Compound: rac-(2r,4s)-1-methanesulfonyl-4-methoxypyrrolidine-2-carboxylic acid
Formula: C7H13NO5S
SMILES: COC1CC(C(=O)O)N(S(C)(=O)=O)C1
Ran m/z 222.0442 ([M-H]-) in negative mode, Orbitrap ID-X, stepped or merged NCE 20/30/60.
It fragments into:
144.066: 100 "C6H10NO3-" | 63.962: 26 "O2S-" | 222.044: 21 "C7H12NO5S-" | 78.986: 16 "CH3O2S-" | 112.040: 7 "C5H6NO2-" | 66.035: 2 "C4H4N-"
